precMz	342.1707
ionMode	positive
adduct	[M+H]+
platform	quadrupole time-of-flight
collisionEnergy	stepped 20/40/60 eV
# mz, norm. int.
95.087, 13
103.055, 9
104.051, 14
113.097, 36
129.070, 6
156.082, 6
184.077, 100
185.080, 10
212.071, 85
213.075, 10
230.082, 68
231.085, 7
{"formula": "C20H23NO4", "smiles": "CC(OC(=O)c1nc(-c2ccccc2)oc1C1CC1)C1CCOCC1"}
